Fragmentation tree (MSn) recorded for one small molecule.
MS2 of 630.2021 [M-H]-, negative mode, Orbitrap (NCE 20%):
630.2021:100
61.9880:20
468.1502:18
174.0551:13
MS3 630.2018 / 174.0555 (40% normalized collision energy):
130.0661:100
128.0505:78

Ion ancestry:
C27H36NO16-, minus C17H28O14 gives C10H8NO2-
{"formula": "C27H37NO16", "smiles": "O=C(O)Cc1cn(C2OCC(OC3OC(CO)C(O)C(O)C3O)C(O)C2OC2OC(CO)C(O)C(O)C2O)c2ccccc12"}
